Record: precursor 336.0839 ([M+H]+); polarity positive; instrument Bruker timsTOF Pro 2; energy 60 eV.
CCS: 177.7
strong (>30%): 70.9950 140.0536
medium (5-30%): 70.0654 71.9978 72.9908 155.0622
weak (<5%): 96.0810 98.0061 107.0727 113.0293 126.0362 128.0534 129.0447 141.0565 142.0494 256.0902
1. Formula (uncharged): C15H17N3O2S2
2. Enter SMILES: CC(C)c1nc(CN(c2ccc(C#N)cc2)S(C)(=O)=O)cs1
3. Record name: N-(4-cyanophenyl)-N-{[2-(propan-2-yl)-1,3-thiazol-4-yl]methyl}methanesulfonamide
